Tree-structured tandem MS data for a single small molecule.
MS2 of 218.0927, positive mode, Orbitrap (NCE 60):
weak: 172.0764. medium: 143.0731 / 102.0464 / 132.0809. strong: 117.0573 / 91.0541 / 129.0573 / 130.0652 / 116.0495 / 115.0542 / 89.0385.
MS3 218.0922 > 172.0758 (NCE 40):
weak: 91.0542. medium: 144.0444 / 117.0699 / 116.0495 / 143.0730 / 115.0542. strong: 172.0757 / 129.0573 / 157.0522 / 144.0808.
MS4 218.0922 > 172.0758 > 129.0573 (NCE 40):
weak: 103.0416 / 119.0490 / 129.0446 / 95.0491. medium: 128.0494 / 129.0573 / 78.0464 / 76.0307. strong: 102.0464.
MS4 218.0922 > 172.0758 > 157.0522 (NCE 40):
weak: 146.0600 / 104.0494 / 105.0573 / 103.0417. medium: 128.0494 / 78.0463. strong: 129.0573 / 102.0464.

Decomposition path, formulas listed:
C11H12N3O2+ -(H2N2O)-> C11H10NO+ -(C2H3O)-> C9H7N+
C11H12N3O2+ -(H2N2O)-> C11H10NO+ -(CH3)-> C10H7NO+
Identify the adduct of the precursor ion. [M+H]+. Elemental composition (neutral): C11H11N3O2. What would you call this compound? 1-(2-ethylphenyl)-1H-1,2,3-triazole-4-carboxylic acid. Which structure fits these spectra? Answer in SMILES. c1(CC)ccccc1-n1cc(C(=O)O)nn1.
